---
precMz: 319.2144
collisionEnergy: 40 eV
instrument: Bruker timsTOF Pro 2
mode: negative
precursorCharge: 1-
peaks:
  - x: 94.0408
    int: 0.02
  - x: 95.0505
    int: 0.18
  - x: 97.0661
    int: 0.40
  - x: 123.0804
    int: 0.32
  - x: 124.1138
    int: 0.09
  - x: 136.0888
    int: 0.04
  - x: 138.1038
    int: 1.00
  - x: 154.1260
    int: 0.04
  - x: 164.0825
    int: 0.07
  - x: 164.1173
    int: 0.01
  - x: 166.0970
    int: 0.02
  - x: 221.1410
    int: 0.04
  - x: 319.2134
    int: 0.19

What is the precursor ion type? [M-H]-. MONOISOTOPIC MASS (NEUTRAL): 320.2212. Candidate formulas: C17H28N4O2 (+1.4 ppm), C17H36OS2 (+2.9 ppm), C12H26F2N8 (-9.9 ppm); 14 CHNOPSFCl formulas within 10 ppm. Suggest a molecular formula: C17H28N4O2. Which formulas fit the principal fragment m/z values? 138.1038 C7H12N3-, 123.0804 C8H11O-, 97.0661 C6H9O-. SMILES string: C(C)Cc1cc(NC(=O)N2CCOC3(CCCCC3)C2)n(C)n1. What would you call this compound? N-(1-methyl-3-propyl-1H-pyrazol-5-yl)-1-oxa-4-azaspiro[5.5]undecane-4-carboxamide.
